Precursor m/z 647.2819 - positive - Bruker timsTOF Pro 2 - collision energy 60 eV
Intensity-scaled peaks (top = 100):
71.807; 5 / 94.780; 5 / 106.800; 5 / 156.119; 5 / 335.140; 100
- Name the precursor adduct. [2M+Na]+
- Determine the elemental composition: C18H20N2O3
